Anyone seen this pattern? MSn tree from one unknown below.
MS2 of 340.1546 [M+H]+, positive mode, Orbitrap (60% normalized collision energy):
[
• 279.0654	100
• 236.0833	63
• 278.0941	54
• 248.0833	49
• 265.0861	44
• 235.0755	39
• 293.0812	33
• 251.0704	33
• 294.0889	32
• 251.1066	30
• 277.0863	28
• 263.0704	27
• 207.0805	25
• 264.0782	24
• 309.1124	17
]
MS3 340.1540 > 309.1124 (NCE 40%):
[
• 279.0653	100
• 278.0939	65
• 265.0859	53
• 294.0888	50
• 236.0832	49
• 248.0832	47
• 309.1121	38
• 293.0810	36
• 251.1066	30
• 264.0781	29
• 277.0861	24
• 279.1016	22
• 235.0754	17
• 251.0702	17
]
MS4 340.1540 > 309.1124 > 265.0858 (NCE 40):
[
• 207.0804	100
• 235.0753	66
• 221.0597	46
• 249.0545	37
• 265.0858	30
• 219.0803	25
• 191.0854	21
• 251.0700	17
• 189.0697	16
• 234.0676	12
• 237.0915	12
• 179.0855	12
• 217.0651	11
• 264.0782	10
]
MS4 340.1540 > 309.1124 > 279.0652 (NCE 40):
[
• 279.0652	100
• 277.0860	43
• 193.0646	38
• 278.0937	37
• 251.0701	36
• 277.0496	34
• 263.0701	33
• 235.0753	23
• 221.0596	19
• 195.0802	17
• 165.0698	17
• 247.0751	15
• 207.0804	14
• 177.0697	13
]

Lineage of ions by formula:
C20H22NO4+ -(CH5N)-> C19H17O4+ -(C2H4O)-> C17H13O3+
C20H22NO4+ -(CH5N)-> C19H17O4+ -(C2H6)-> C17H11O4+
Formula	C20H21NO4
Class	Alkaloids and derivatives > Aporphines
Smiles	c1cc(OC)c(OC)c2c1-c1c3c(cc4c1C(C2)N(C)CC4)OCO3
Name	Crebanine
Main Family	Menispermaceae
